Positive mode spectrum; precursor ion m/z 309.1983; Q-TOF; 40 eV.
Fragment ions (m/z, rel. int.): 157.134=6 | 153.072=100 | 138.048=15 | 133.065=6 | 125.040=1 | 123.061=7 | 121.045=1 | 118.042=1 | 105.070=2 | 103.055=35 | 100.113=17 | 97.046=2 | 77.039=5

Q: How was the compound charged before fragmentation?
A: [M+H]+
Q: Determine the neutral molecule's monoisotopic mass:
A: 308.1900
Q: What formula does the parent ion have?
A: C17H26FN2O2+
Q: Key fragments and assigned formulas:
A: 153.072 C9H10FO+, 138.048 C8H7FO+, 100.113 C6H14N+
Q: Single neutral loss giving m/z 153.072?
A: C8H16N2O
Q: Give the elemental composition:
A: C17H25FN2O2
Q: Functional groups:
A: amide, methoxy, secondary amine, benzene ring, piperidine, aryl fluoride
Q: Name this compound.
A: 2-{[1-(2-fluoro-6-methoxyphenyl)ethyl]amino}-1-(3-methylpiperidin-1-yl)ethan-1-one
Q: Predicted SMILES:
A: COc1cccc(F)c1C(C)NCC(=O)N1CCCC(C)C1
